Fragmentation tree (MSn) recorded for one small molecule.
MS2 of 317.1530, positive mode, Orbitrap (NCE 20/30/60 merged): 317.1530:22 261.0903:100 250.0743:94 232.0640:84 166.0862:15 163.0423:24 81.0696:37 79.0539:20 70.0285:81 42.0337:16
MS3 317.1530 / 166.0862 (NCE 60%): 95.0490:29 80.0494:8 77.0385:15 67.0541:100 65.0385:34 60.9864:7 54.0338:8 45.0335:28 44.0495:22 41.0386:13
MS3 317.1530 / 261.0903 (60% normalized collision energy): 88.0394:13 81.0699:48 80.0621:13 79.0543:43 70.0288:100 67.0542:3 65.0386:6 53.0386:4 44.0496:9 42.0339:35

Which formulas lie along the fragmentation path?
C14H25N2O4S+, minus C5H13NO2S gives C9H12NO2+
C14H25N2O4S+, minus C4H8 gives C10H17N2O4S+
adduct: [M+H]+
formula: C14H24N2O4S
smiles: CC(C)=CCNC(=O)N1CCOC2(CCS(=O)(=O)CC2)C1
